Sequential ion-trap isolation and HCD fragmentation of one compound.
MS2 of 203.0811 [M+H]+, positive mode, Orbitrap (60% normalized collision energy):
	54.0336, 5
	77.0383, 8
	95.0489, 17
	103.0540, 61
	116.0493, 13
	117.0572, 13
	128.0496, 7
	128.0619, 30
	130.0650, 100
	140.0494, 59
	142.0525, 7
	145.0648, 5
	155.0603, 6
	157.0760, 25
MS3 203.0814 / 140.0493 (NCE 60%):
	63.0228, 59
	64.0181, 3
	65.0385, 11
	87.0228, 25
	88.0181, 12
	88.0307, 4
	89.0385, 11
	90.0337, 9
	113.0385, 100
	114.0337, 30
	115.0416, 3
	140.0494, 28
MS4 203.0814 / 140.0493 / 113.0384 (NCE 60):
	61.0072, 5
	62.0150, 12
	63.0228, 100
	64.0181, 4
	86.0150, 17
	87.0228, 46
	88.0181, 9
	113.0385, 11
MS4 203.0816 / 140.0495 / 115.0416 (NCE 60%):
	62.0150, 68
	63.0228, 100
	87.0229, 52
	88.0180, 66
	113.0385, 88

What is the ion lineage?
C11H11N2O2+, minus CH5NO2 gives C10H6N+, minus CHN gives C9H5+
C11H11N2O2+, minus CH5NO2 gives C10H6N+, minus C2H gives C8H5N+
Formula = C11H10N2O2
Smiles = O=C(O)Cc1cn[nH]c1-c1ccccc1
